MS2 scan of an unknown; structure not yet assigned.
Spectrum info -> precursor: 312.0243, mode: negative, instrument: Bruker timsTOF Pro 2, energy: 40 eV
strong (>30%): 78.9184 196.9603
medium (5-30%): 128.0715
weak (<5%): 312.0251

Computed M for [M-H]-: 312.0243 + 1.0073 = 313.0316
The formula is C13H16BrNO3 (+0.7 ppm, RDBE 6).
What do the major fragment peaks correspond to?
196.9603 C8H6BrO-, loss of C5H9NO2
128.0715 C6H10NO2-, loss of C7H5BrO
78.9184 Br-, loss of C13H15NO3; bromide
The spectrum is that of 2-[2-(4-bromophenyl)morpholin-4-yl]propanoic acid, C13H16BrNO3, SMILES CC(C(=O)O)N1CCOC(c2ccc(Br)cc2)C1.
